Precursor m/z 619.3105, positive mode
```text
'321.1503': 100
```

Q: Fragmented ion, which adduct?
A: [2M+Na]+
Q: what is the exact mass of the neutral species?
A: 298.1605
Q: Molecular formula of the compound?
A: C14H20F2N4O
Q: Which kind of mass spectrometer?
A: Bruker timsTOF Pro 2
Q: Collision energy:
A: 20 eV
Q: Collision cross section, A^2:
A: 246.0
